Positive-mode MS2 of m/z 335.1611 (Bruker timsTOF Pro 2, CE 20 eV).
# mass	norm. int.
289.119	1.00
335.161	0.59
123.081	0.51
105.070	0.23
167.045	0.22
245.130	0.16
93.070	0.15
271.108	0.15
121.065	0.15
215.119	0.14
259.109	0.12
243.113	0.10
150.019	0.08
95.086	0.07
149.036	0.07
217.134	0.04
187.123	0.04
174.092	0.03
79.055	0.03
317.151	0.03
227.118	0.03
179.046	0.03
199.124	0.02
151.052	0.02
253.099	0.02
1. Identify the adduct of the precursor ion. [M+H]+
2. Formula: C17H22N2O5
3. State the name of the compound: 4-{[(1R,3R)-3-ethoxy-7-oxaspiro[3.5]nonan-1-yl]carbamoyl}pyridine-2-carboxylic acid
4. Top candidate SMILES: CCOC1CC(NC(=O)c2ccnc(C(=O)O)c2)C12CCOCC2
